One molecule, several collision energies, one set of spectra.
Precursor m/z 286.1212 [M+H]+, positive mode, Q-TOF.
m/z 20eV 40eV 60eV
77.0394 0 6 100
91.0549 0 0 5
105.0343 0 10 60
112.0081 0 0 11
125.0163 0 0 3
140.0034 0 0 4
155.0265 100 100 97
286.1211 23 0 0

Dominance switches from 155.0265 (C8H8ClO+) to 77.0394 (C6H5+) across the collision energy range.
FRAGMENTS	155.0265 C8H8ClO+; 112.0081 C6H5Cl+; 105.0343 C7H5O+; 77.0394 C6H5+
FORMULA	C14H20ClNO3
SMILES	COc1ccc(CN2CCC(O)C(CO)C2)cc1Cl
